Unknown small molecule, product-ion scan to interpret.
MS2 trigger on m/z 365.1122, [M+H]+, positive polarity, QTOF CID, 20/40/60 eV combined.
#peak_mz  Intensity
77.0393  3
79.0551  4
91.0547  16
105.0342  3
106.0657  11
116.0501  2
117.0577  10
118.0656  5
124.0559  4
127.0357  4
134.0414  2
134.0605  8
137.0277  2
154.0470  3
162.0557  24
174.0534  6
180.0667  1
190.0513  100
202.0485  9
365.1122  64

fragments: 202.0485 C9H7F3NO+; 190.0513 C10H8NO3+; 174.0534 C8H7F3N+; 134.0605 C8H8NO+; 117.0577 C8H7N+
formula: C18H15F3N2O3
smiles: O=C1OCCN1c1cccc(C(=O)N(CC(F)F)c2ccc(F)cc2)c1
